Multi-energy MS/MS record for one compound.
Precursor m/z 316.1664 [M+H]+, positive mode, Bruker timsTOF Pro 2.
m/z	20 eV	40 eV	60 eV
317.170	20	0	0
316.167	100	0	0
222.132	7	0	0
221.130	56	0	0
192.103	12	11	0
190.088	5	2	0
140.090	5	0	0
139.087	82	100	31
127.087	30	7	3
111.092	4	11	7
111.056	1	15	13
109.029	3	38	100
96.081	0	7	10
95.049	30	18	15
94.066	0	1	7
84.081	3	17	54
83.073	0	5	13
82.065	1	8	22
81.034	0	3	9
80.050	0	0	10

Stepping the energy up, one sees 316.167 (C17H22N3O3+) lose its lead to 109.029 (C6H5O2+).
Q: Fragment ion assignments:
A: 221.130 C12H17N2O2+; 192.103 C11H14NO2+; 139.087 C7H11N2O+; 127.087 C6H11N2O+; 111.092 C6H11N2+; 111.056 C5H7N2O+; 109.029 C6H5O2+; 95.049 C6H7O+
Q: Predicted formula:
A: C17H21N3O3
Q: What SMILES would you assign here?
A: CNC1CCCN(C(=O)c2ccc(Cn3ccccc3=O)o2)C1
Q: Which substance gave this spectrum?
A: 1-({5-[3-(methylamino)piperidine-1-carbonyl]furan-2-yl}methyl)-1,2-dihydropyridin-2-one
